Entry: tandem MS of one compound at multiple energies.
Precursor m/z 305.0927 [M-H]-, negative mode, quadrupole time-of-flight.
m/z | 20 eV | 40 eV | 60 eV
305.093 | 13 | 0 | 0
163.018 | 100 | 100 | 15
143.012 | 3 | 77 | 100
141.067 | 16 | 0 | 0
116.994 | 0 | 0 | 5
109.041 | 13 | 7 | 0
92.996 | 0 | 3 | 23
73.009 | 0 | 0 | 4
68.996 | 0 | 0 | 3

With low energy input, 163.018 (C7H3F4-) is the prominent product ion; with high energy input, 143.012 (C7H2F3-) is.
Question: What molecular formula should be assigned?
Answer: C13H14F4N2O2
Question: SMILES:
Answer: COC1CNCC1NC(=O)c1cccc(C(F)(F)F)c1F
Question: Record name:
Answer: rac-2-fluoro-N-[(3R,4R)-4-methoxypyrrolidin-3-yl]-3-(trifluoromethyl)benzamide
